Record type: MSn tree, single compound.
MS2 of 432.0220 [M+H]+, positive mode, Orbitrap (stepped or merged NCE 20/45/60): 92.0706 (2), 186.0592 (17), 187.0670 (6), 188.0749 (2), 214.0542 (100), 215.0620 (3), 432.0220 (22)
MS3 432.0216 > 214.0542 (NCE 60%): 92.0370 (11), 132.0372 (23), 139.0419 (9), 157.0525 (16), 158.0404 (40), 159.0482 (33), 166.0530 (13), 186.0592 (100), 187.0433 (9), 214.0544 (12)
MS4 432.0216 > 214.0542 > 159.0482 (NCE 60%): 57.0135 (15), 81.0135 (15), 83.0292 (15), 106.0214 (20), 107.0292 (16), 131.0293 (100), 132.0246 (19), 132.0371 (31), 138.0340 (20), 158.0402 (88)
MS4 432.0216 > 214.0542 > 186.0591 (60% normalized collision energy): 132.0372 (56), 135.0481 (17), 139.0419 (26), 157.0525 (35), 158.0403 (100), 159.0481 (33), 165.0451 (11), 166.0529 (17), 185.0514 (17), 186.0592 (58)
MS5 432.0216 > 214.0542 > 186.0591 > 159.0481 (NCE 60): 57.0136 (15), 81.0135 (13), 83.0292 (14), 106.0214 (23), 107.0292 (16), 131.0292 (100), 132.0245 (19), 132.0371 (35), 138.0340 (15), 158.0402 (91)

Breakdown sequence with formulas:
C15H16FIN3O3+ -(C3H9INO2)-> C12H7FN2O+ -(C2HNO)-> C10H6FN+
C15H16FIN3O3+ -(C3H9INO2)-> C12H7FN2O+ -(CO)-> C11H7FN2+ -(CHN)-> C10H6FN+
Composition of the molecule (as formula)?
C15H15FIN3O3
Name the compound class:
Pyridinecarboxylic acids and derivatives
Identity:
Pimasertib
Translate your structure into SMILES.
O=C(NCC(O)CO)c1ccncc1Nc1ccc(I)cc1F
